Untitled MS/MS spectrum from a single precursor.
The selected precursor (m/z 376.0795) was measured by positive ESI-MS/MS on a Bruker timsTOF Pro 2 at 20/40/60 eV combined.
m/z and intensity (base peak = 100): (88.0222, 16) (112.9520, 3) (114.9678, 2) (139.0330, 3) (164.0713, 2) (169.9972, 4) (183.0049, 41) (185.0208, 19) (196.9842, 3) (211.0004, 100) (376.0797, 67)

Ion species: [M+H]+
Give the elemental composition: C17H17N3O3S2
Canonical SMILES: CN(C)c1nc2sc(C(=O)Nc3ccc4c(c3)OCCCO4)cc2s1
Identify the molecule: N-(3,4-dihydro-2H-1,5-benzodioxepin-7-yl)-2-(dimethylamino)thieno[2,3-d][1,3]thiazole-5-carboxamide
